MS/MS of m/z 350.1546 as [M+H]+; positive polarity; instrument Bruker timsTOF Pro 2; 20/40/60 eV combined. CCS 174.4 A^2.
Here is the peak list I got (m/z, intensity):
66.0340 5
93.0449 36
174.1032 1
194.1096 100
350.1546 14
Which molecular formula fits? C17H21ClFN5. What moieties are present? tertiary amine; pyridine; pyrrolidine; pyrimidine; aryl chloride. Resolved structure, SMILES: CN(Cc1ccc(Cl)cn1)CC1CC(F)CN1Cc1cncnc1.
